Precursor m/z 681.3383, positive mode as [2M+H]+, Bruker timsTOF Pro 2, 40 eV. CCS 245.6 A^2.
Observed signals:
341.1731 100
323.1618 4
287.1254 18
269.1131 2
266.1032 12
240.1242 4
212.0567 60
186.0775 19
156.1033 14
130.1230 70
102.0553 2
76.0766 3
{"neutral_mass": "340.1648", "formula": "C17H20N6O2", "rdbe": "11", "groups": "alcohol, nitrile, urea, pyridine, pyrazole", "smiles": "N#Cc1cccnc1-n1cc(NC(=O)N(CCCO)C2CCC2)cn1"}
